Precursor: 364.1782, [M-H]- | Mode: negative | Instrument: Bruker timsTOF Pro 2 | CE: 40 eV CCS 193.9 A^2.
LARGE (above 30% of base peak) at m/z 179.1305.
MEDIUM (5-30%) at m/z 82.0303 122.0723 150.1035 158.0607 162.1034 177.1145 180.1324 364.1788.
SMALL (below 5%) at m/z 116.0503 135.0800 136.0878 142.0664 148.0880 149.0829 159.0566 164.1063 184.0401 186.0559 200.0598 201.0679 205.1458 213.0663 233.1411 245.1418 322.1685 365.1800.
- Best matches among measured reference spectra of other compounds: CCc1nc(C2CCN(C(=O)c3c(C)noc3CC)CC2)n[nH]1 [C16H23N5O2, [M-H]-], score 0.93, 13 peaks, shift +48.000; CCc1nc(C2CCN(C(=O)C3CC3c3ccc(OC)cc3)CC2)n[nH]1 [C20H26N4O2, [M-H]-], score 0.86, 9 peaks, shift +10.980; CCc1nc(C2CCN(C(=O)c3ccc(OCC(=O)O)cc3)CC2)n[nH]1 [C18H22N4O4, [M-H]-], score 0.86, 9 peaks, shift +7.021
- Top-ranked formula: C20H23N5O2
- Peak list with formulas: 179.1305 C9H15N4-, 177.1145 C9H13N4-, 162.1034 C9H12N3-, 159.0566 C9H7N2O-, 158.0607 C10H8NO-, 150.1035 C8H12N3-, 122.0723 C6H8N3-, 82.0303 C4H4NO-
- Going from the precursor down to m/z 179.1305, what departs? C11H7NO2
- Structure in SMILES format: CCc1nc(C2CCN(C(=O)c3c(-c4ccccc4)noc3C)CC2)n[nH]1
